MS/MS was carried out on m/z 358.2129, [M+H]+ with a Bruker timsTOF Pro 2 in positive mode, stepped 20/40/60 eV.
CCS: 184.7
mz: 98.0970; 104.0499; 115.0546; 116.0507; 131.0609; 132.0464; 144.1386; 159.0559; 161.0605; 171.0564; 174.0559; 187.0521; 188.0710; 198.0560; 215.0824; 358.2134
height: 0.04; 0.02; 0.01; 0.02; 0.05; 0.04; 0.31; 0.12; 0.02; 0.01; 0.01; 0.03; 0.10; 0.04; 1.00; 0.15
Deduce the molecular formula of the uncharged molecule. C20H27N3O3
What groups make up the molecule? tertiary amine; benzene ring; piperidine; pyrazole
Translate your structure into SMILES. CCOCC1CCCN(Cc2c[nH]nc2-c2ccc3c(c2)OCCO3)C1
